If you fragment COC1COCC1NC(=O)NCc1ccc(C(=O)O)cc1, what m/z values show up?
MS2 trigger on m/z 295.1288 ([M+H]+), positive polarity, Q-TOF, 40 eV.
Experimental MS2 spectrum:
69.035 13% [C4H5O+]
77.040 4% [C6H5+]
86.061 14% [C4H8NO+]
107.050 60% [C7H7O+]
135.045 100% [C8H7O2+]
